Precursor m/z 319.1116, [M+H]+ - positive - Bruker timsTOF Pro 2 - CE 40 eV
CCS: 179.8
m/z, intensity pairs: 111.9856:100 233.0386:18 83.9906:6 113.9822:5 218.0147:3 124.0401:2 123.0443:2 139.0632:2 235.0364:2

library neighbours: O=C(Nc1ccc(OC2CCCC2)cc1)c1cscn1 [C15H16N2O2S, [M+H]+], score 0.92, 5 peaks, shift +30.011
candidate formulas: C10H24Cl2N4OS (-1.5 ppm), C16H18N2O3S (+1.6 ppm), C13H22ClF3OS (+3.5 ppm), C10H18ClF3N4O2 (-8.5 ppm); 64 CHNOPSFCl formulas within 10 ppm
formula: C16H18N2O3S
fragments: 233.0386 C11H9N2O2S+, 111.9856 C4H2NOS+, 83.9906 C3H2NS+
groups: amide; methoxy; benzene ring; thiazole
smiles: COc1ccc(NC(=O)c2cscn2)cc1OC1CCCC1
